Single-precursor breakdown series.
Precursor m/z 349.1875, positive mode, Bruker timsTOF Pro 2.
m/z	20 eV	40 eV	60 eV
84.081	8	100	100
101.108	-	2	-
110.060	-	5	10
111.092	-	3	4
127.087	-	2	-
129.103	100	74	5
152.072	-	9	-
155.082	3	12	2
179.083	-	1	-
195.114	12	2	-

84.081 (C5H10N+) becomes the base peak at high energy, while 129.103 (C6H13N2O+) holds that role at low energy.
ADDUCT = [M+H]+
FRAGMENTS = 195.114 C10H15N2O2+, 155.082 C7H11N2O2+, 129.103 C6H13N2O+, 110.060 C6H8NO+, 84.081 C5H10N+
FORMULA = C17H24N4O4
SMILES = c1ccc(NC(C)=O)cc1OCCNC(=O)NC1CCCCNC1=O
